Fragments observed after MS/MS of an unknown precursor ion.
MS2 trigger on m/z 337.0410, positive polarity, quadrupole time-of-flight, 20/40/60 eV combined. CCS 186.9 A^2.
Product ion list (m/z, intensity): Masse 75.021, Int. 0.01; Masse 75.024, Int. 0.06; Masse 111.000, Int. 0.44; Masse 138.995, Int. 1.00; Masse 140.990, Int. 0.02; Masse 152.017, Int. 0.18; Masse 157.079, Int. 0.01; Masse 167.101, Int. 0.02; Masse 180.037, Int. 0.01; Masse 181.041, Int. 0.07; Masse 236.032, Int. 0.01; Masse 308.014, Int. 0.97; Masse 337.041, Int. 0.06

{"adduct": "[M+H]+", "neutral_mass": "336.0335", "precursor_ion": "C15H14ClN2O3S+", "fragments": "308.014 C14H11ClNO3S+, 138.995 C7H4ClO+, 111.000 C6H4Cl+", "formula": "C15H13ClN2O3S", "rdbe": "10", "groups": "carboxylic acid; amide; secondary amine; benzene ring; thiophene; aryl chloride", "smiles": "O=C(Nc1sc2c(c1C(=O)O)CCNC2)c1ccc(Cl)cc1"}
